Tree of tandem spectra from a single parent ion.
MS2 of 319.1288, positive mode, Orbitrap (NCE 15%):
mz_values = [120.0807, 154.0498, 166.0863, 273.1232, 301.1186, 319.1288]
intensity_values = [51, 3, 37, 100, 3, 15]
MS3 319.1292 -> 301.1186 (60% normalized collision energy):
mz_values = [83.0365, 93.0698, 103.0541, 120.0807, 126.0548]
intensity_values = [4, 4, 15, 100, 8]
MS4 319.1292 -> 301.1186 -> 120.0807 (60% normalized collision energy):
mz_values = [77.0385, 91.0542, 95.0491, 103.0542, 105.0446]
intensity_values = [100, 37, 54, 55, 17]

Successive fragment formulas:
C16H19N2O5+ -(H2O)-> C16H17N2O4+ -(C8H7NO4)-> C8H10N+
What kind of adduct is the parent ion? [M+H]+
Formula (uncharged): C16H18N2O5
Structure, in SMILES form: c1cccc(CC(NC(=O)CCc2cc(OC)no2)C(=O)O)c1
